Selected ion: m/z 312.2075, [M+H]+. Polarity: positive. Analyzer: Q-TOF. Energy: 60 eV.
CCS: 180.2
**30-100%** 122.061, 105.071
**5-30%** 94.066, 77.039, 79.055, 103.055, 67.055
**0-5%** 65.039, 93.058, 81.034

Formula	C19H25N3O
Smiles	Cc1ccc(CN2CCC(NC(=O)c3cc(C)[nH]c3C)C2)cc1
